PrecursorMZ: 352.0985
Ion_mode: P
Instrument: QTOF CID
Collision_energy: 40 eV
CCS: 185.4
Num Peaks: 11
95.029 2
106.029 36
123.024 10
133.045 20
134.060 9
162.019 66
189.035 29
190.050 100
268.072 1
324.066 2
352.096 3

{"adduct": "[M+H-NH3]+", "formula": "C20H17FN2O4", "smiles": "O=C(Nc1ccc(OCC)cc1C(N)=O)c1ccc(-c2ccc(F)cc2)o1"}
